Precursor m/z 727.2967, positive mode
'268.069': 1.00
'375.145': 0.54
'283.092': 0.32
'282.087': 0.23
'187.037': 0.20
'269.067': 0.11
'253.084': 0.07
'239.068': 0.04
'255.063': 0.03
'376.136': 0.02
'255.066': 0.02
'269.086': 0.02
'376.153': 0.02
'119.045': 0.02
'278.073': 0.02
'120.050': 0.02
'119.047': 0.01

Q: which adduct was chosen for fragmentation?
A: [2M+Na]+
Q: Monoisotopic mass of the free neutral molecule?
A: 352.1535
Q: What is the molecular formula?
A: C19H20N4O3
Q: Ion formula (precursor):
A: C38H40N8NaO6+
Q: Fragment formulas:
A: 268.069 C12H11N3NaO3+; 187.037 C9H8NaO3+
Q: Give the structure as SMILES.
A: CCOc1cc(C(=O)Nc2ccn(C)n2)ccc1OCc1ccncc1
Q: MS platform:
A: Bruker timsTOF Pro 2
Q: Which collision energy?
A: 60 eV
Q: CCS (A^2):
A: 288.9
